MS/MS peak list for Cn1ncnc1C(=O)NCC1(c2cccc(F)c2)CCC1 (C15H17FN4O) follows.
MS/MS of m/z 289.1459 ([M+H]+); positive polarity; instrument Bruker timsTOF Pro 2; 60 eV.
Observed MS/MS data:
Product m/z,int (%)
109.046,100
83.030,27
84.057,5
133.046,3
89.040,3
115.055,3
CCS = 164.2
